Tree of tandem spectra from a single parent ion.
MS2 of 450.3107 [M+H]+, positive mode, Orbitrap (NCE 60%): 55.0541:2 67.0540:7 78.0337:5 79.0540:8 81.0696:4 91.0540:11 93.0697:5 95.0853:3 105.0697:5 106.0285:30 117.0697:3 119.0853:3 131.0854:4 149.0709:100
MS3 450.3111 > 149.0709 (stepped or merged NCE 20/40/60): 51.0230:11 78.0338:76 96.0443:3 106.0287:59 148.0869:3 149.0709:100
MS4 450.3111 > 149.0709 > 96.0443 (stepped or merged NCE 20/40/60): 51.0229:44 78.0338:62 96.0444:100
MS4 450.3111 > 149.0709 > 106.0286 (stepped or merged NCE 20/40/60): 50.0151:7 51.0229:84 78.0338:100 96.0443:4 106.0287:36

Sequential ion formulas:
C28H40N3O2+ -(C20H31NO)-> C8H9N2O+ -(C3H3N)-> C5H6NO+
C28H40N3O2+ -(C20H31NO)-> C8H9N2O+ -(C2H5N)-> C6H4NO+
formula: C28H39N3O2
smiles: CCC=CCC=CCC=CCC=CCC=CCCCC(=O)NCCNC(=O)c1cccnc1
name: Nicodicosapent
